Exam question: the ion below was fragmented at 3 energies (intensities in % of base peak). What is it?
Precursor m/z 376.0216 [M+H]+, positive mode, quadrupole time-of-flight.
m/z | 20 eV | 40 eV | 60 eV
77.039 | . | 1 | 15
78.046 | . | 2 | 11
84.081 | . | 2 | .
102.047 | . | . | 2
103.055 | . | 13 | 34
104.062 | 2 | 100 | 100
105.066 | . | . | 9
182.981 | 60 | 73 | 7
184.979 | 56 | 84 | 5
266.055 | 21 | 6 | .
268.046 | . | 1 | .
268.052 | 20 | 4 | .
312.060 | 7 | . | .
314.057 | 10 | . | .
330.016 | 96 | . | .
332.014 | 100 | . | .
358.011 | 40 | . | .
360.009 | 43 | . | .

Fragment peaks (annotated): 358.011 C14H17BrNO3S+, 330.016 C13H17BrNO2S+, 182.981 C8H8Br+, 104.062 C8H8+, 103.055 C8H7+, 78.046 C6H6+, 77.039 C6H5+. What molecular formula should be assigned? C14H18BrNO4S. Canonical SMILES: O=C(O)C1CCCN(S(=O)(=O)CCc2ccccc2Br)C1.
